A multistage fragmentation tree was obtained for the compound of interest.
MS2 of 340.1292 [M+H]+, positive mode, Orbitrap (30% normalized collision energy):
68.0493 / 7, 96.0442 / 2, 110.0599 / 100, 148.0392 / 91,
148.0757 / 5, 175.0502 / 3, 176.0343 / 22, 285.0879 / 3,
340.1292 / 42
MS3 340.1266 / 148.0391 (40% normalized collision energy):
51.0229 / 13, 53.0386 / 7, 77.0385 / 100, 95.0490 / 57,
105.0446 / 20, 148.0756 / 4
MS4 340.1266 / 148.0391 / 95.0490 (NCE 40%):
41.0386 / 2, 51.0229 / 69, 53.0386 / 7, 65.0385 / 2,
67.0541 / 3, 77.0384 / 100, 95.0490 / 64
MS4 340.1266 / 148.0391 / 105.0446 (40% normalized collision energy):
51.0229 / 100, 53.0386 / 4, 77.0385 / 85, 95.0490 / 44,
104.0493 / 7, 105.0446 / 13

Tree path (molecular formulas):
C18H18N3O4+, minus C10H12N2O2 gives C8H6NO2+
Assigned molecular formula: C18H17N3O4
Compound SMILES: c1(C)cc(OC2CN(C(=O)Cn3c(=O)oc4ccccc43)C2)ccn1
